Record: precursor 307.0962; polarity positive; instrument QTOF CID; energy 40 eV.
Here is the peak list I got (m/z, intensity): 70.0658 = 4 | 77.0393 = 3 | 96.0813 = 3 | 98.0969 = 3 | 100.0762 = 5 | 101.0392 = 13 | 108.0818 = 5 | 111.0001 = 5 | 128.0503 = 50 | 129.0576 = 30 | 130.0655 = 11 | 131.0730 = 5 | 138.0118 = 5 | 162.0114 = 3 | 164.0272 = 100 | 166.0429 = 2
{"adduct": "[M+H]+", "formula": "C14H15ClN4O2", "smiles": "O=C(O)C1CCCN1Cc1cn(-c2ccc(Cl)cc2)nn1", "name": "1-{[1-(4-chlorophenyl)-1H-1,2,3-triazol-4-yl]methyl}pyrrolidine-2-carboxylic acid"}
